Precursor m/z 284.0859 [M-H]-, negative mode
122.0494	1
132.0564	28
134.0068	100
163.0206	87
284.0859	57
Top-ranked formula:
C15H15N3OS
Which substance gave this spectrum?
3-({[4-(hydroxymethyl)phenyl]methyl}sulfanyl)-5,6-dimethylpyridazine-4-carbonitrile
Report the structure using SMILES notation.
C(#N)c1c(SCc2ccc(CO)cc2)nnc(C)c1C
Instrument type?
Bruker timsTOF Pro 2
CE:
20/40/60 eV combined
CCS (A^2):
169.7
